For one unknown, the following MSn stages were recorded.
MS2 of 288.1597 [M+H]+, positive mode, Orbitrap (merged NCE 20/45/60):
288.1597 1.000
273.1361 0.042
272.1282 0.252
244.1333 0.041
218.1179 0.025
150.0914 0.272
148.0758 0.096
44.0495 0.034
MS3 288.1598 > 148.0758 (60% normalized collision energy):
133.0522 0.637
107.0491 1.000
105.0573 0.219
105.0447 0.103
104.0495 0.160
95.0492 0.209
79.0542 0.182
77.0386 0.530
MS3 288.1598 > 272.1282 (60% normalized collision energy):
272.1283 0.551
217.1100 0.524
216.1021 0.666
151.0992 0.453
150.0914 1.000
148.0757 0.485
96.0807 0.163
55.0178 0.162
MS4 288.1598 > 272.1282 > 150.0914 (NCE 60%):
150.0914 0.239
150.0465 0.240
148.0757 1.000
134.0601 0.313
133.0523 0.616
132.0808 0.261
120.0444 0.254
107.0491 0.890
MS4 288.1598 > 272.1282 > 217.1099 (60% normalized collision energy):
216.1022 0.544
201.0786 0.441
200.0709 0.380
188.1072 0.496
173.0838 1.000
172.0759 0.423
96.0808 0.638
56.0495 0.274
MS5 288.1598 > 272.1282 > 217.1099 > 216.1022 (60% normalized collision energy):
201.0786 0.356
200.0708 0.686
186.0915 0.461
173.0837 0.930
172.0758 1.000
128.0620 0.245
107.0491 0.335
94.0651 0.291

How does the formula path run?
C17H22NO3+ -(C8H12O2)-> C9H10NO+
C17H22NO3+ -(CH4)-> C16H18NO3+ -(C7H6O2)-> C9H12NO+
C17H22NO3+ -(CH4)-> C16H18NO3+ -(C3H3O)-> C13H15NO2+ -(H)-> C13H14NO2+
FORMULA	C17H21NO3
CLASS	Organoheterocyclic compounds > Pyrrolidines > Phenylpyrrolidines
SMILES	COc1ccc(C23CCC(=O)C=C2N(C)CC3)cc1OC
NAME	D7-Mesembrenone
